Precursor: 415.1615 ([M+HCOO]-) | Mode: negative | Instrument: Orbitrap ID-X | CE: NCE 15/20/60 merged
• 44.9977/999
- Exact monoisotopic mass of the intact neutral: 370.1641
- Formulas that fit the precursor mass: C12H24F6N4S (+1.9 ppm), C19H22N4O4 (-2.2 ppm), C18H30Cl2F2O (-2.4 ppm), C10H24FN8O4P (-2.5 ppm), C12H22N10O2S (-4.0 ppm); 38 CHNOPSFCl formulas within 5 ppm
- Deduce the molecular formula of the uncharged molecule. C19H22N4O4
- IHD? 11
- Report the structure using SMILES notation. COc1ccc2c(=O)n(CC(=O)N3CCN(C(=O)C4CC4)CC3)cnc2c1
